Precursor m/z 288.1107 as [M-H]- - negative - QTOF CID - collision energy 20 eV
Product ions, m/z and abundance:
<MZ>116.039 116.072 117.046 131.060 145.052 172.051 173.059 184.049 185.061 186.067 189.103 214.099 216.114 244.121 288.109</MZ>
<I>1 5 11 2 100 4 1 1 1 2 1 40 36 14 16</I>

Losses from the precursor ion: CO2 (carbon dioxide) to 244.121. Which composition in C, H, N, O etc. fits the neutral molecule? C13H15N5O3. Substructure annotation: carboxylic acid, amide, benzene ring. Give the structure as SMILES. CCCN(CC(=O)O)C(=O)c1ccc(-n2cnnn2)cc1.
